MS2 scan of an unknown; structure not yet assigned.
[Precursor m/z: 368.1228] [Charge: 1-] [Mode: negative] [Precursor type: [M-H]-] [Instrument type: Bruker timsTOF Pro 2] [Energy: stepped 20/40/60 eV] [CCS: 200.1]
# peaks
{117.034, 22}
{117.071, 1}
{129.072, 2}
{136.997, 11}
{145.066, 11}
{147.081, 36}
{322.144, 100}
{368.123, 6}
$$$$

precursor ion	C17H17F3N3O3-
formula	C17H18F3N3O3
rdbe	9
smiles	CC1(CNC(=O)c2cccc(-c3noc(C(F)(F)F)n3)c2)CCOCC1
